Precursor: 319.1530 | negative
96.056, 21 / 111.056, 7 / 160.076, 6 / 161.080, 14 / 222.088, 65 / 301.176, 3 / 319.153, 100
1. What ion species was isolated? [M-H]-
2. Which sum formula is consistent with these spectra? C14H20N6O3
3. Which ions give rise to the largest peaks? 222.088 C10H12N3O3-; 111.056 C5H7N2O-; 96.056 C4H6N3-
4. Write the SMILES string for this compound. CCn1cc(OC2COCC2NC(=O)c2cnnn2CC)cn1
5. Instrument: Bruker timsTOF Pro 2
6. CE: 20 eV
7. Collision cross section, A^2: 179.8
